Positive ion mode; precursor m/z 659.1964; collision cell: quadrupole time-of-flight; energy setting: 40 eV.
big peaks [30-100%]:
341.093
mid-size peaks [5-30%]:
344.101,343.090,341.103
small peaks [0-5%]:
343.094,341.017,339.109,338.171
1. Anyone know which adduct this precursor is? [2M+Na]+
2. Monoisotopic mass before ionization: 318.1038
3. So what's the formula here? C16H18N2O3S
4. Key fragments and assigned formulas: 341.093 C16H18N2NaO3S+
5. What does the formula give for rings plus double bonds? 9
